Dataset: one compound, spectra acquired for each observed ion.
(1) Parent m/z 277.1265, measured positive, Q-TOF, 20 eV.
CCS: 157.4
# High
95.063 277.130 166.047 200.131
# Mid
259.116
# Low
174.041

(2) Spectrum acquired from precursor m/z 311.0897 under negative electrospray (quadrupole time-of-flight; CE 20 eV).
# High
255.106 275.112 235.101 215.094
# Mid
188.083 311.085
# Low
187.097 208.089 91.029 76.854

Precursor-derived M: 276.1192 from 277.1265 as [M+H]+, 276.1203 from 311.0897 as [M+Cl]-.
FORMULA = C11H15F3N4O
FRAGMENTS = from the [M+Cl]- precursor, 275.112 C11H14F3N4O-; 255.106 C11H13F2N4O-; 235.101 C11H12FN4O-; 215.094 C11H11N4O-; 188.083 C10H10N3O-
SMILES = Cn1nccc1CNC(=O)C1CNCC1C(F)(F)F
